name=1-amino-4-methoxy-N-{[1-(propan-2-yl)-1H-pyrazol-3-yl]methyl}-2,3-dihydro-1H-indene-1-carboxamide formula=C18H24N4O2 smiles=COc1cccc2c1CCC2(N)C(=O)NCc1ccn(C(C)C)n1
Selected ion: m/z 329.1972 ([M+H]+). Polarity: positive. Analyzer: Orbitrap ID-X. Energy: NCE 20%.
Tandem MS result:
High, >30%: [123.0916 [C7H11N2+] 312.1706 [C18H22N3O2+]]
Mid, 5-30%: [173.0598 [C11H9O2+] 253.0970 [C15H13N2O2+] 295.1442 [C18H19N2O2+]]
Low, <5%: [81.0447 [C4H5N2+] 140.1182 [C7H14N3+] 267.1492 [C17H19N2O+]]
